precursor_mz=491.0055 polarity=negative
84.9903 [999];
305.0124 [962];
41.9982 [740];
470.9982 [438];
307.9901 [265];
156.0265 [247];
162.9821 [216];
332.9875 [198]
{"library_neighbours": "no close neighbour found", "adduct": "[M-H]-", "neutral_mass": "492.0123", "formula": "C17H9ClF8N2O4", "diagnostic_ions": "41.9982 = cyanate", "smiles": "O=C(NC(=O)c1c(F)cccc1F)Nc1ccc(OC(F)(F)C(F)OC(F)(F)F)c(Cl)c1", "name": "Novaluron", "instrument": "Orbitrap ID-X", "collision_energy": "NCE 30%"}
